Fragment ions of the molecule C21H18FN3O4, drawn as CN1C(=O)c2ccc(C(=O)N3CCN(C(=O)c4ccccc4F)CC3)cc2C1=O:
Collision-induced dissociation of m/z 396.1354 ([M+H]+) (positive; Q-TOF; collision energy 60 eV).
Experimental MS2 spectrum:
M/Z        I
188.0364   0.089
160.0398   0.072
123.0244   1.000
103.0181   0.362
95.0294    0.482
75.0233    0.128
74.0154    0.052
Ion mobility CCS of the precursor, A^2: 200.0
